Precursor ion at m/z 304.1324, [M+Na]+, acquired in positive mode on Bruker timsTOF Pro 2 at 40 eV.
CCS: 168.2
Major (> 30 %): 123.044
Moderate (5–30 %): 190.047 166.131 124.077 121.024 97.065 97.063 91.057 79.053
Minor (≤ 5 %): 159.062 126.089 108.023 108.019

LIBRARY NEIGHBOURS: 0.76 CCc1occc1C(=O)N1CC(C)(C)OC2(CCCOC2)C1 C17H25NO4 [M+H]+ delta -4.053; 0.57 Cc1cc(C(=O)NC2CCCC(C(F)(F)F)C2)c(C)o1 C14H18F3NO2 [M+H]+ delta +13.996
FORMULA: C15H20FNO3
PRECURSOR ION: C15H20FNNaO3+
SMILES: CCCOC1CCCN(C(=O)c2cc(F)ccc2O)C1
